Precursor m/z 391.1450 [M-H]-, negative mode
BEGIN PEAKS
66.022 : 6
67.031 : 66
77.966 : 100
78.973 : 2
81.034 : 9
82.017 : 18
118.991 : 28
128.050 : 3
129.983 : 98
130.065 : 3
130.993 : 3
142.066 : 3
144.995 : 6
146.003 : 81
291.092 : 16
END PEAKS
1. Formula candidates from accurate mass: C11H30ClN6O3PS (-0.9 ppm), C18H24N4O4S (+1.1 ppm), C12H24ClF3N6O3 (-7.1 ppm), C13H29ClN2O9 (-9.9 ppm); 128 CHNOPSFCl formulas within 10 ppm
2. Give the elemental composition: C18H24N4O4S
3. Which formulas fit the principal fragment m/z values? 291.092 C13H15N4O2S-; 146.003 C3H4N3O2S-; 129.983 C3H2N2O2S-; 77.966 NO2S-; 67.031 C3H3N2-
4. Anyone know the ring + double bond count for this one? 9
5. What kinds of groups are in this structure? sulfonamide, carbamate, benzene ring, pyrazole
6. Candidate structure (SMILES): CC(C)(C)OC(=O)NCc1ccc2c(c1)CCC2NS(=O)(=O)c1cn[nH]c1
7. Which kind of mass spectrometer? Bruker timsTOF Pro 2
8. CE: 60 eV
9. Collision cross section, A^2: 192.2
